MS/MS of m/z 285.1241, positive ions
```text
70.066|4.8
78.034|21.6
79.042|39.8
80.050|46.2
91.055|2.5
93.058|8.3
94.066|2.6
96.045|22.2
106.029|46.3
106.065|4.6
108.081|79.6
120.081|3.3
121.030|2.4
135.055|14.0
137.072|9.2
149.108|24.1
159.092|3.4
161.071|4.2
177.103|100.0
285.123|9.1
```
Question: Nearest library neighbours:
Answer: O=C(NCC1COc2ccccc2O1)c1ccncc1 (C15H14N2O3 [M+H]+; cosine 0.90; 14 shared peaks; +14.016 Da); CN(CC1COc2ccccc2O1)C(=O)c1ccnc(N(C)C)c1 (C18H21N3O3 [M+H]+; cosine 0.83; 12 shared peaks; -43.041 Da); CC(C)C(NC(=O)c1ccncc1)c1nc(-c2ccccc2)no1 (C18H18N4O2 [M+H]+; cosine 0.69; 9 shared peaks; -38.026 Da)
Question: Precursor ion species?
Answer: [M+H]+
Question: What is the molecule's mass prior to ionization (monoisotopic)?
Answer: 284.1161
Question: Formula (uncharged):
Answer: C16H16N2O3
Question: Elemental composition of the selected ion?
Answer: C16H17N2O3+
Question: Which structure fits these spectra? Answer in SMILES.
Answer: CN(CC1COc2ccccc2O1)C(=O)c1ccncc1
Question: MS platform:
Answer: Bruker timsTOF Pro 2
Question: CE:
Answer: 40 eV
Question: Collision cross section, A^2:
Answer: 162.9
